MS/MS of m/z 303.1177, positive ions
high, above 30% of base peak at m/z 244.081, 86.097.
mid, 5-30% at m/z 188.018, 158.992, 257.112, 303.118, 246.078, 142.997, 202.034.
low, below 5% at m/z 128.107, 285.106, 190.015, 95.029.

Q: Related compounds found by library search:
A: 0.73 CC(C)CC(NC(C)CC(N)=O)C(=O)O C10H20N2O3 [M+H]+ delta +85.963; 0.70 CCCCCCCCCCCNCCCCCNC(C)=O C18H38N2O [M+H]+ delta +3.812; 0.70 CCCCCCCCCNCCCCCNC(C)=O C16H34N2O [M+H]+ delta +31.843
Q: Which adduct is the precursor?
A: [M+H]+
Q: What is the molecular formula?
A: C13H19FN2O3S
Q: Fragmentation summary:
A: 257.112 C12H18FN2OS+; 244.081 C11H15FNO2S+; 188.018 C7H7FNO2S+; 158.992 C6H4FO2S+; 86.097 C5H12N+
Q: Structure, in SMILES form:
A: CNC(=O)C(CC(C)C)NS(=O)(=O)c1ccc(F)cc1
Q: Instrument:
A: Bruker timsTOF Pro 2
Q: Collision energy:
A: 20 eV
Q: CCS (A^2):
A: 165.2
